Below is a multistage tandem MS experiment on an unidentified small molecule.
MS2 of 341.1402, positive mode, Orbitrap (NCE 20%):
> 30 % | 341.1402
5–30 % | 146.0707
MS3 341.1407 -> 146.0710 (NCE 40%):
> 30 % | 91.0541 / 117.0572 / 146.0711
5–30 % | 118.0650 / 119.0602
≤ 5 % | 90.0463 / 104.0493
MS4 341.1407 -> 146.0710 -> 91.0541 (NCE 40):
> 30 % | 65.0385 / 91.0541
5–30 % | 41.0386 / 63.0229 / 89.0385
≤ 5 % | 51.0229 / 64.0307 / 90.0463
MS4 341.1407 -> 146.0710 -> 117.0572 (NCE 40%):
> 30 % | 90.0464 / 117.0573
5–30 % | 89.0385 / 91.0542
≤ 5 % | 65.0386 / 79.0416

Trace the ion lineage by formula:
C18H18FN4O2+ -(C10H10FNO2)-> C8H8N3+ -(CHN3)-> C7H7+
C18H18FN4O2+ -(C10H10FNO2)-> C8H8N3+ -(HN2)-> C8H7N+
How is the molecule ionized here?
[M+H]+
What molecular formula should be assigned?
C18H17FN4O2
Best-matching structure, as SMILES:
O=C(COc1ccc(F)cc1)NCCn1cc(-c2ccncc2)cn1
